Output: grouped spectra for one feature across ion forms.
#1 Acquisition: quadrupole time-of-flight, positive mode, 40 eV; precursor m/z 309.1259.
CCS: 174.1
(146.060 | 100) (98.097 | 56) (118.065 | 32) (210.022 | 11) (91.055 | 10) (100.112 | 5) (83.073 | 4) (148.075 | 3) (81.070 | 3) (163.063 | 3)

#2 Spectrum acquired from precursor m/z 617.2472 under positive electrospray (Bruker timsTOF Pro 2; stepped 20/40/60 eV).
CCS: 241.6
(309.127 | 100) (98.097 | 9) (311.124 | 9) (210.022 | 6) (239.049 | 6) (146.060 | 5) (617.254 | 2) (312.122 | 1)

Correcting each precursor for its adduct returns 308.1186 from 309.1259 as [M+H]+, 308.1200 from 617.2472 as [2M+H]+.
{"formula": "C15H20N2O3S", "fragments": "from the [2M+H]+ precursor, 309.127 C15H21N2O3S+, 239.049 C10H11N2O3S+, 210.022 C9H8NO3S+, 146.060 C9H8NO+, 98.097 C6H12N+", "smiles": "CC1(C)CCN(S(=O)(=O)c2ccc3c(c2)C(=O)NCC3)C1", "name": "7-[(3,3-dimethylpyrrolidin-1-yl)sulfonyl]-1,2,3,4-tetrahydroisoquinolin-1-one"}
